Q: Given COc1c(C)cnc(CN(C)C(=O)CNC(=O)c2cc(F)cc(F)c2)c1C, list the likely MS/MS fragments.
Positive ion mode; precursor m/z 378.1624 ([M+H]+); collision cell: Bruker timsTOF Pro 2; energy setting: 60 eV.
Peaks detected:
ProductMz | Abund [%]
--- | ---
77.038 | 42
91.054 | 23
93.070 | 55
113.020 | 24
120.081 | 100
141.015 | 76
150.092 | 45
176.095 | 6
Collision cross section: 187.1
